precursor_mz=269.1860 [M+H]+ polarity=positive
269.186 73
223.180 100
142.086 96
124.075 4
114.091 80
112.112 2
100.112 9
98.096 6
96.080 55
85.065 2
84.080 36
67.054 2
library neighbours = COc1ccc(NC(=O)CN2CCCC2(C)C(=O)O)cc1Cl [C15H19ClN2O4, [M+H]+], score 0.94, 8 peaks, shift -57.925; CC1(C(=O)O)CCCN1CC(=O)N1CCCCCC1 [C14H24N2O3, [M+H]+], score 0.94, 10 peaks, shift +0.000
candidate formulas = C14H24N2O3 (+0.1 ppm), C12H26F2N2S (+0.9 ppm), C11H25FN2O4 (-4.1 ppm); 6 CHNOPSFCl formulas within 5 ppm
formula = C14H24N2O3
fragments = 223.180 C13H23N2O+, 142.086 C7H12NO2+, 114.091 C6H12NO+, 96.080 C6H10N+, 84.080 C5H10N+
diagnostic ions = 84.080 = tetrahydropyridinium (piperidine type)
rdbe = 4
smiles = CC1CCN(C(=O)CN2CCCC2(C)C(=O)O)CC1
instrument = Orbitrap ID-X
collision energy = stepped or merged NCE 20/30/60
